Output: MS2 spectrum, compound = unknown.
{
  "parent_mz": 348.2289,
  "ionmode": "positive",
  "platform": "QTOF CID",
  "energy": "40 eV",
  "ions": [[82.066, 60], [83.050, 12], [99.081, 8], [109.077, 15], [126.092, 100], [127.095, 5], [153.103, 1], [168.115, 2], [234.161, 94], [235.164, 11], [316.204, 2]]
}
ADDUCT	[M+H]+
FORMULA	C19H29N3O3
NAME	1-cyclobutanecarbonyl-4-{[3-(1-methoxycyclopentyl)-1,2,4-oxadiazol-5-yl]methyl}piperidine
SMILES	COC1(c2noc(CC3CCN(C(=O)C4CCC4)CC3)n2)CCCC1
